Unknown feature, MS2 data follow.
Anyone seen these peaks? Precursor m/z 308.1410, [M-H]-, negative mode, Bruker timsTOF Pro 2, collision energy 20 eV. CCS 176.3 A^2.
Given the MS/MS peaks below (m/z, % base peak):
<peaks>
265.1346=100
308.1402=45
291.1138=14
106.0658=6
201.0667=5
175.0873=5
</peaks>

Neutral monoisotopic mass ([M-H]-): 308.1410 + 1.0073 = 309.1483 Da
Note: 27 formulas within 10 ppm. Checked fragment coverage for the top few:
C10H21ClFN7O +0.8 ppm, 96%
C9H21FN7O2P +1.4 ppm, 100%
C18H19N3O2 +1.8 ppm, 100%
C10H20F5N3O2 +2.3 ppm, 88%
C8H17F2N9O2 +3.1 ppm, 100%
Tie-break: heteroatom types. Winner C18H19N3O2 (+1.8 ppm, RDBE 11); runner-up C8H17F2N9O2 needs more element kinds.
Key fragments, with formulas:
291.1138 C18H15N2O2-, loss of ammonia (H3N)
265.1346 C17H17N2O-, loss of isocyanic acid (CHNO)
201.0667 C11H9N2O2-, loss of C7H9N
175.0873 C10H11N2O-, loss of C8H7NO
106.0658 C7H8N-, loss of C11H10N2O2
Which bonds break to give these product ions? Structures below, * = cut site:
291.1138 *C(=O)C1c2ccccc2CCN1C(=O)c1cc[nH]c1C1CC1
265.1346 *C1c2ccccc2CCN1C(=O)c1cc[nH]c1C1CC1
201.0667 *C(=O)N1CCc2ccccc2C1C(N)=O
175.0873 *N1CCc2ccccc2C1C(N)=O
Annotation: NC(=O)C1c2ccccc2CCN1C(=O)c1cc[nH]c1C1CC1, C18H19N3O2
